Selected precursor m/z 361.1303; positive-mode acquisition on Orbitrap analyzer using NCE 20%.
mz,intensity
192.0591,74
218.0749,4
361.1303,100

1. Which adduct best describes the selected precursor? [M+H]+
2. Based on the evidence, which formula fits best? C15H19F3N4OS
3. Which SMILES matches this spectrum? Cc1cc2c(N3CCN(CC(C)(O)C(F)(F)F)CC3)ncnc2s1
